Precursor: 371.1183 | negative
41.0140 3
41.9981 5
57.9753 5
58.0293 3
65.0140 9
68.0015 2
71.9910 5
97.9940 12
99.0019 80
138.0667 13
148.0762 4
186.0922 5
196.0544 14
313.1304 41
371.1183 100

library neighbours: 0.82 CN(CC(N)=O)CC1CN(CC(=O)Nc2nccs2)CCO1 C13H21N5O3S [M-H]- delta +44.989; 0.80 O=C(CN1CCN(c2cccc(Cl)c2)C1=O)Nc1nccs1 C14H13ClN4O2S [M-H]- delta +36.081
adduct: [M-H]-
neutral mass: 372.1256
candidate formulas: C18H20N4O3S (-0.1 ppm), C10H21F5N4O3S (+0.3 ppm), C11H14F6N8 (+2.7 ppm), C15H18F6N2O2 (-4.5 ppm); 54 CHNOPSFCl formulas within 5 ppm
formula: C18H20N4O3S
fragments: 196.0544 C8H10N3OS-; 99.0019 C3H3N2S-; 97.9940 C3H2N2S-
smiles: N(C(=O)C1CCCN1C(=O)c1ccc(CNC(C)=O)cc1)c1nccs1
instrument: Orbitrap ID-X
collision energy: stepped or merged NCE 20/45/60
